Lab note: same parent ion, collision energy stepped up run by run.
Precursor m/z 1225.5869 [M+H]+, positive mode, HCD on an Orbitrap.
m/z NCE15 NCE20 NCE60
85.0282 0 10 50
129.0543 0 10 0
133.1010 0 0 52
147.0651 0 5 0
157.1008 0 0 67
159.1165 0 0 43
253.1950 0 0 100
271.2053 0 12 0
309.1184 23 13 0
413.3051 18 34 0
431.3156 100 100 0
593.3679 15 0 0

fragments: 593.3679 C33H53O9+; 309.1184 C12H21O9+; 85.0282 C4H5O2+
formula: C57H92O28
smiles: CC1OC(OC2C(CO)OC(OC3CCC4(C)C(=CCC5C4CCC4(C)C5CC5OC6(CCC(C)(COC7OC(CO)C(O)C(O)C7O)O6)C(C)C54)C3)C(OC3OC(CO)C(O)C(OC4OC(CO)C(O)C(O)C4O)C3O)C2O)C(O)C(O)C1O
reported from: Avena sativa
